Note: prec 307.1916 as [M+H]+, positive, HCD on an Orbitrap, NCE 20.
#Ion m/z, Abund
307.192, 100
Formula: C19H22N4
